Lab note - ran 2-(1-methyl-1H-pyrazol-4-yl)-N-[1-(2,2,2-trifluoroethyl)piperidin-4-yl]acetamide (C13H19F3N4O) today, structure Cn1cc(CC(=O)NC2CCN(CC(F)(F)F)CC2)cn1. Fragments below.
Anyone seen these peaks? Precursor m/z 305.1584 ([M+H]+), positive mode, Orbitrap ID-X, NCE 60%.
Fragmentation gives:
42.034	3	C2H4N+
54.034	4	C3H4N+
55.054	43	C4H7+
56.049	8	C3H6N+
67.054	8	C5H7+
68.049	3	C4H6N+
92.030	5	C3H4F2N+
95.060	100	C5H7N2+
110.021	16	C3H3F3N+
112.037	17	C3H5F3N+
123.055	9	C6H7N2O+
124.037	3	C4H5F3N+
138.052	16	C5H7F3N+
164.068	2	C7H9F3N+
166.084	38	C7H11F3N+
